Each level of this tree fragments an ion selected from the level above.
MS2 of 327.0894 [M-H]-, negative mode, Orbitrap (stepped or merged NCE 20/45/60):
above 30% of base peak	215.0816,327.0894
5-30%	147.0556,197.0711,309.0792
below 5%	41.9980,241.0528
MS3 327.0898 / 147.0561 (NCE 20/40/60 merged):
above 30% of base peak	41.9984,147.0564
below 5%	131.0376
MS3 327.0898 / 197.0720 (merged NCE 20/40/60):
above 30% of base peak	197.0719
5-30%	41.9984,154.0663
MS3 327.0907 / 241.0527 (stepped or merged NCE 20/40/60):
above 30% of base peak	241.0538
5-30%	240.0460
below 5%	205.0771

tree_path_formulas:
C18H16ClN2O2-, minus C10H9ClO gives C8H7N2O-
C18H16ClN2O2-, minus C6H7ClO gives C12H9N2O-
C18H16ClN2O2-, minus C4H6O2 gives C14H10ClN2-
FORMULA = C18H17ClN2O2
SMILES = Cc1c(NC(=O)c2cccc(Cl)c2)cccc1NC(=O)C1CC1
